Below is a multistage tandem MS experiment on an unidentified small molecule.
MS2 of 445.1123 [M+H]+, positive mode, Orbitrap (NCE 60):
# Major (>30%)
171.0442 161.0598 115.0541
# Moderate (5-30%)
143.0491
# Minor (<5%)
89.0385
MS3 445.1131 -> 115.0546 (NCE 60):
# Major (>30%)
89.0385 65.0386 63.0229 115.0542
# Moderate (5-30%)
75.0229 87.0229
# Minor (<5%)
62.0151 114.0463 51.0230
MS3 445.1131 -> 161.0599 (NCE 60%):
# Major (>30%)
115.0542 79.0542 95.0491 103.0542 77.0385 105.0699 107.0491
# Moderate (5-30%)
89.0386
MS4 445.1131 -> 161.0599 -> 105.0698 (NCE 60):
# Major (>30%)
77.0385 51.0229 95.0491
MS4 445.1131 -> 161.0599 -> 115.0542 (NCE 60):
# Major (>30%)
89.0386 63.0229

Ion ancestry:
C23H20ClF2N2O3+ -(C14H13ClF2N2O3)-> C9H7+
Question: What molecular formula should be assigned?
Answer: C23H19ClF2N2O3
Question: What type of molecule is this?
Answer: Benzenoids > Benzene and substituted derivatives > Benzoyl derivatives
Question: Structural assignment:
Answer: O=C(Nc1ccc(Cl)cc1)C1CN(C(=O)c2cccc(-c3ccco3)c2)CC(F)(F)C1
